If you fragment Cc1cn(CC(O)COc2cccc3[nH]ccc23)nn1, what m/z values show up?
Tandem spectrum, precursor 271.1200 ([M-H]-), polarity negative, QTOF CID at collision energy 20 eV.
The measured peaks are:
BIG PEAKS, above 30% of base peak at m/z 271.1204	132.0449	131.0369.
MID-SIZE PEAKS, 5-30% at m/z 188.0711	174.0545	146.0601.
SMALL PEAKS, below 5% at m/z 124.0557	107.0593	82.0412.
CCS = 157.2
